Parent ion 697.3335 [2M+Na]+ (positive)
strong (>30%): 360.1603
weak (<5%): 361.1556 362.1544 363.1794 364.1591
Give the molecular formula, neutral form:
C18H27NO3S
Which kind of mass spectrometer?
Bruker timsTOF Pro 2
Which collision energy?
40 eV
CCS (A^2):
262.8
